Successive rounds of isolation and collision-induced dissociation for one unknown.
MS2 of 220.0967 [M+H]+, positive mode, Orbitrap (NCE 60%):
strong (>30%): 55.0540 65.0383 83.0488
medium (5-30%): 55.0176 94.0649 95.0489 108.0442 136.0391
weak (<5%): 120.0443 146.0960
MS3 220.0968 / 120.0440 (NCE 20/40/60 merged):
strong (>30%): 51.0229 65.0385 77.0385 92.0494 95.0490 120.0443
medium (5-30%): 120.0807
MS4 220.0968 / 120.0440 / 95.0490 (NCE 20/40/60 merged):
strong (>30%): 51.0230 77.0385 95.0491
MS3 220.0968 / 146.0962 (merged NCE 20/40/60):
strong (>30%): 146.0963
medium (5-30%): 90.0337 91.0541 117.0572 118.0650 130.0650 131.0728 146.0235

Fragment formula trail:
C12H14NO3+, minus C5H8O2 gives C7H6NO+
C12H14NO3+, minus C2H2O3 gives C10H12N+
Q: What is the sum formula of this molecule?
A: C12H13NO3
Q: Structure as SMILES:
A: CC1CC1C(=O)Nc1ccc(C(=O)O)cc1
